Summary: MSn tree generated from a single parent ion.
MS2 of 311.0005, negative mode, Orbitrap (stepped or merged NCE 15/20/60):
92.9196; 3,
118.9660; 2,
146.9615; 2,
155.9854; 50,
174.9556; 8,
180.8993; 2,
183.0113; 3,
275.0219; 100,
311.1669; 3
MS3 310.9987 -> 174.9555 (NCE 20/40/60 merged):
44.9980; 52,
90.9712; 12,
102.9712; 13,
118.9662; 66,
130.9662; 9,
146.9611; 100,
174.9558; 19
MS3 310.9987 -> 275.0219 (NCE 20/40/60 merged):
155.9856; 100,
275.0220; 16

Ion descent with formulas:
C13H9Cl2N2O3- -(ClH)-> C13H8ClN2O3-
1. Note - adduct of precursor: [M+Cl]-
2. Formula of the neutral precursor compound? C13H9ClN2O3
3. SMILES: O=C(Nc1ccccc1)c1cc([N+](=O)[O-])ccc1Cl
